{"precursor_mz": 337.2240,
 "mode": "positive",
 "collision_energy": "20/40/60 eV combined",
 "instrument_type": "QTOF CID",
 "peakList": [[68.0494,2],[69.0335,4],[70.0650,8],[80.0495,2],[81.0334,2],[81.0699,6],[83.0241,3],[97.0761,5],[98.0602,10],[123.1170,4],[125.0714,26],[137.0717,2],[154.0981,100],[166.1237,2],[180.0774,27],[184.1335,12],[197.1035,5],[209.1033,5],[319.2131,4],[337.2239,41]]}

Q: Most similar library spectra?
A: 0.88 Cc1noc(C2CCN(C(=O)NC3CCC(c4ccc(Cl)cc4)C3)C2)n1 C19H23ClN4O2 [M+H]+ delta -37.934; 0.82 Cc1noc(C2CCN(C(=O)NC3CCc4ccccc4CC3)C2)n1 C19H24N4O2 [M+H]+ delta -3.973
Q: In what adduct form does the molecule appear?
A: [M+H]+
Q: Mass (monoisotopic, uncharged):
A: 336.2161
Q: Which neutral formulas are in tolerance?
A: C17H28N4O3 (+1.7 ppm), C16H33ClN2O3 (-3.7 ppm), C17H31ClF2N2 (+7.0 ppm); 19 CHNOPSFCl formulas within 10 ppm
Q: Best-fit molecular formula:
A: C17H28N4O3
Q: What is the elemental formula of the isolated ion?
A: C17H29N4O3+
Q: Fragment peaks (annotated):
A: 180.0774 C8H10N3O2+, 154.0981 C7H12N3O+, 125.0714 C6H9N2O+
Q: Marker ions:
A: 70.0650 = pyrrolinium (proline/pyrrolidine immonium)
Q: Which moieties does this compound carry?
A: urea; pyrrolidine
Q: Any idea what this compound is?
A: 3-(3-methyl-1,2,4-oxadiazol-5-yl)-N-{[2-(propan-2-yl)oxan-4-yl]methyl}pyrrolidine-1-carboxamide
Q: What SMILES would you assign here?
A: Cc1noc(C2CCN(C(=O)NCC3CCOC(C(C)C)C3)C2)n1
